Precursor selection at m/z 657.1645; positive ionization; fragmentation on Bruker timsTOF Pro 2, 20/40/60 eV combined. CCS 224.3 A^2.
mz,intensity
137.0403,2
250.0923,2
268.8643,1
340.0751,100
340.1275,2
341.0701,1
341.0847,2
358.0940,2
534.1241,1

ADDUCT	[2M+Na]+
FORMULA	C14H14F3NO4
SMILES	O=C(O)C1COCCN1C(=O)Cc1ccc(C(F)(F)F)cc1
